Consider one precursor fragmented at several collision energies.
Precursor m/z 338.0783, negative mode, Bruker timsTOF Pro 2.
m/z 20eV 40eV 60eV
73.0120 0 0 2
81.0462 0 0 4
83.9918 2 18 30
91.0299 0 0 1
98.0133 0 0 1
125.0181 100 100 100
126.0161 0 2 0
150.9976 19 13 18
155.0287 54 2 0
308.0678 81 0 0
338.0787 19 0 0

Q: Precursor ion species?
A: [M-H]-
Q: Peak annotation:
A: 308.0678 C14H12F2N3OS-; 155.0287 C6H7N2OS-; 150.9976 C6H3N2OS-; 125.0181 C5H5N2S-; 83.9918 C3H2NS-
Q: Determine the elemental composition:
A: C15H15F2N3O2S
Q: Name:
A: 1-[2-(2,5-difluorophenyl)ethyl]-3-{4H,6H,7H-pyrano[4,3-d][1,3]thiazol-2-yl}urea
Q: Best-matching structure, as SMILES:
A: O=C(NCCc1cc(F)ccc1F)Nc1nc2c(s1)COCC2
